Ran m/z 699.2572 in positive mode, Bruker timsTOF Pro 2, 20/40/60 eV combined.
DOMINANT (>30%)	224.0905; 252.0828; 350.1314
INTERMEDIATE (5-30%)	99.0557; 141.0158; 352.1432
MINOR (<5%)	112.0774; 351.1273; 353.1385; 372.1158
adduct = [2M+H]+
neutral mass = 349.1238
formula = C17H17F2N3O3
fragments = 350.1314 C17H18F2N3O3+, 252.0828 C13H12F2NO2+, 99.0557 C4H7N2O+
smiles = Cc1cc(NC(=O)C2CCN(C(=O)c3c(F)cccc3F)CC2)no1
name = 1-(2,6-difluorobenzoyl)-N-(5-methyl-1,2-oxazol-3-yl)piperidine-4-carboxamide
